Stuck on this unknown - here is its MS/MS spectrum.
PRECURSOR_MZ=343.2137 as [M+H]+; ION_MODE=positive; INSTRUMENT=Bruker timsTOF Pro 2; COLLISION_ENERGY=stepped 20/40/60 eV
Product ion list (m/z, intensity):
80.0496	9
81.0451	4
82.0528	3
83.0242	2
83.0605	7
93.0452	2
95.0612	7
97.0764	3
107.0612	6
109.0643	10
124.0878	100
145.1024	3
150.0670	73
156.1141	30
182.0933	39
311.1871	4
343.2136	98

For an [M+H]+ ion, the uncharged species has mass 343.2137 - 1.0073 = 342.2064 Da.
Even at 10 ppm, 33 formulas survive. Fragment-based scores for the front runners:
C12H26N10S +0.5 ppm, 99%
C16H27FN4O3 -0.9 ppm, 100%
C17H31N2O3P -2.4 ppm, 100%
C19H26N4O2 +2.5 ppm, 100%
C12H23FN10O +7.0 ppm, 100%
Tie-break: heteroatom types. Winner C19H26N4O2 (+2.5 ppm, RDBE 9); runner-up C16H27FN4O3 needs more element kinds.
Fragment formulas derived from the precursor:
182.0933 C8H12N3O2+, loss of C11H15N
156.1141 C7H14N3O+, loss of C12H13NO
150.0670 C7H8N3O+, loss of C12H19NO
124.0878 C6H10N3+, loss of C13H17NO2
80.0496 C5H6N+, loss of C14H21N3O2
Annotation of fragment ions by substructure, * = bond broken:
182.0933 *C(=O)Nc1cc(CCOC)nn1C
156.1141 *Nc1cc(CCOC)nn1C
150.0670 *CCc1cc(NC(*)=O)n(C)n1
124.0878 *CCc1cc(N*)n(C)n1
The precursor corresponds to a C19H26N4O2 species with structure COCCc1cc(NC(=O)NCC2(C)Cc3ccccc3C2)n(C)n1.
